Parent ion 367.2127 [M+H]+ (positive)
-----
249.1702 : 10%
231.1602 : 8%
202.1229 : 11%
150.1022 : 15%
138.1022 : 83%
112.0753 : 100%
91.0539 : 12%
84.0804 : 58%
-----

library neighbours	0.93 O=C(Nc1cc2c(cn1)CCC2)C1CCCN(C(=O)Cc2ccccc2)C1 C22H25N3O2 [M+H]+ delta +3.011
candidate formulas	C21H26N4O2 (-0.4 ppm), C18H35FO2S2 (-2.3 ppm), C15H32Cl2N6 (-3.1 ppm); 20 CHNOPSFCl formulas within 5 ppm
formula	C21H26N4O2
smiles	Cn1nc2c(c1NC(=O)C1CCCN(C(=O)Cc3ccccc3)C1)CCC2
instrument	Orbitrap ID-X
collision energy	NCE 45%
